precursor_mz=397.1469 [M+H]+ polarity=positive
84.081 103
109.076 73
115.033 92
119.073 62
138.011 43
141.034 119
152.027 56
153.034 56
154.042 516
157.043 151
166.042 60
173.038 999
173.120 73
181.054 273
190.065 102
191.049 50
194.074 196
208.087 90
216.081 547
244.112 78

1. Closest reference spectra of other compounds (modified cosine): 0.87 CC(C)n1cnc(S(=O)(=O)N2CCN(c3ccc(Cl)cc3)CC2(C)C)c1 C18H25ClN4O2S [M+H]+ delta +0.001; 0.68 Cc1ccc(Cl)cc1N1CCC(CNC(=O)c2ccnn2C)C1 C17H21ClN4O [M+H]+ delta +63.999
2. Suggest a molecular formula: C18H25ClN4O2S
3. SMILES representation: N1(c2ccc(Cl)cc2)CCN(S(=O)(=O)c2cn(CC)c(C)n2)C(C)(C)C1
4. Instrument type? Bruker timsTOF Pro 2
5. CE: 40 eV
6. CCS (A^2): 188.9
